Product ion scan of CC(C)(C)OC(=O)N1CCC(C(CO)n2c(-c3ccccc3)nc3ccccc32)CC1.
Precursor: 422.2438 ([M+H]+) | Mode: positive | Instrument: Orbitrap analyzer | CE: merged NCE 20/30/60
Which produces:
(422.2439,12)
(366.1807,35)
(322.1913,6)
(195.0916,100)
(128.1067,22)
(110.0961,4)
(82.0647,3)
(81.0696,2)
